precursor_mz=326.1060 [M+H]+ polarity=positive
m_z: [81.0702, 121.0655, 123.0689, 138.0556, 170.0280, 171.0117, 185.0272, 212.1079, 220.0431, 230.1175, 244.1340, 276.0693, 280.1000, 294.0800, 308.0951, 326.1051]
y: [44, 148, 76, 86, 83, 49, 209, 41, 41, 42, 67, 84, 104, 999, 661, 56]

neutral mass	325.0984
formula	C15H19NO5S
fragments	308.0951 C15H18NO4S+; 294.0800 C14H16NO4S+; 280.1000 C14H18NO3S+; 185.0272 C8H9O3S+; 121.0655 C8H9O+
name	7-[3-(methoxymethyl)benzenesulfonyl]-7-azabicyclo[2.2.1]heptane-2-carboxylic acid
smiles	COCc1cccc(S(=O)(=O)N2C3CCC2C(C(=O)O)C3)c1
instrument	Bruker timsTOF Pro 2
collision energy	20 eV
ccs	168.3
